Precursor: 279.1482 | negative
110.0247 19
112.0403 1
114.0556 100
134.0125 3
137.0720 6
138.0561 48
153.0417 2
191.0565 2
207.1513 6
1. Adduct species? [M-H]-
2. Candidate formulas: C12H25ClN2O3 (+0.4 ppm), C11H25N2O4P (+1.0 ppm), C10H24N4O3S (-5.1 ppm), C13H20N4O3 (+6.9 ppm), C18H20N2O (-7.4 ppm); 13 CHNOPSFCl formulas within 10 ppm
3. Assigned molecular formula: C13H20N4O3
4. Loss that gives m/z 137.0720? C6H10N2O2
5. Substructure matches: carboxylic acid; amide; pyrrolidine
6. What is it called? 1-[1-(3-methylbutyl)-1H-1,2,3-triazole-4-carbonyl]pyrrolidine-2-carboxylic acid
7. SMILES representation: CC(C)CCn1cc(C(=O)N2CCCC2C(=O)O)nn1
8. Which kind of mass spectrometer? Bruker timsTOF Pro 2
9. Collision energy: 40 eV
10. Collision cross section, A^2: 167.3
